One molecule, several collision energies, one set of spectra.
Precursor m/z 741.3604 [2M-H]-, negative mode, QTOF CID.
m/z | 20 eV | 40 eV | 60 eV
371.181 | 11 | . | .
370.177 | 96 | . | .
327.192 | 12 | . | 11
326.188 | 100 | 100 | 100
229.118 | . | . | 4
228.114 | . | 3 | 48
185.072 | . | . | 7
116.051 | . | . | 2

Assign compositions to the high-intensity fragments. 370.177 C20H24N3O4-, 326.188 C19H24N3O2-, 228.114 C13H14N3O-
Suggest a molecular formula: C20H25N3O4
Compound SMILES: CC(C)(C)C(C(=O)O)C(=O)N1CCN(C(=O)c2cc3ccccc3[nH]2)CC1
